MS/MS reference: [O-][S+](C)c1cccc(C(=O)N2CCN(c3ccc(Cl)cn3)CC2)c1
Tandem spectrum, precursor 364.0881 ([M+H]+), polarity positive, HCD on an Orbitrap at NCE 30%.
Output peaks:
149.006 = 2 <C8H5OS+>
151.021 = 6 <C8H7OS+>
151.993 = 8
155.037 = 3 <C7H8ClN2+>
167.016 = 100 <C8H7O2S+>
195.035 = 7
196.064 = 4 <C9H11ClN3+>
349.065 = 16 <C16H16ClN3O2S+>
364.088 = 9 <C17H19ClN3O2S+>
